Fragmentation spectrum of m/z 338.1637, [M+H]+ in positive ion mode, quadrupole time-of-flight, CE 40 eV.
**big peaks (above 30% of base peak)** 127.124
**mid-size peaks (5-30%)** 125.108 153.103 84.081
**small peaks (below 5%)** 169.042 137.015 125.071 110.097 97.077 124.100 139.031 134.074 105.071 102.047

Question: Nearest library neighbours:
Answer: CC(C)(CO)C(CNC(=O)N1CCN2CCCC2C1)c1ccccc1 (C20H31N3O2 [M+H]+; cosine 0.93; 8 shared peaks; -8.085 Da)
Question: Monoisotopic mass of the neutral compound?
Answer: 337.1557
Question: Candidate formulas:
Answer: C17H24ClN3O2 (+2.1 ppm), C16H29Cl2NO2 (-3.3 ppm), C10H20F5N5O2 (+8.0 ppm); 39 CHNOPSFCl formulas within 10 ppm
Question: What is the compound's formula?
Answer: C17H24ClN3O2
Question: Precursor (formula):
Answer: C17H25ClN3O2+
Question: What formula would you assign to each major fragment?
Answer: 153.103 C8H13N2O+, 127.124 C7H15N2+, 125.108 C7H13N2+
Question: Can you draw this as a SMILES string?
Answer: C(OC)C(NC(=O)N1CCN2CCCC2C1)c1ccc(Cl)cc1
Question: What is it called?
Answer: N-[1-(4-chlorophenyl)-2-methoxyethyl]-octahydropyrrolo[1,2-a]pyrazine-2-carboxamide
